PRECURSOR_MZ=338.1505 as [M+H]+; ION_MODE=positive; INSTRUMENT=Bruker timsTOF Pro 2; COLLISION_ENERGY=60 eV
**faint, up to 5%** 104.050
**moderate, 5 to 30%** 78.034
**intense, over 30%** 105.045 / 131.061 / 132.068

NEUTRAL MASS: 337.1426
PRECURSOR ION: C19H20N3O3+
FRAGMENTS: 132.068 C8H8N2+, 131.061 C8H7N2+, 78.034 C5H4N+
FORMULA: C19H19N3O3
RDBE: 12
GROUPS: amide, benzene ring, pyridine, imidazole
SMILES: O=C(Nc1cccc(OCc2cn3ccccc3n2)c1)C1CCOC1
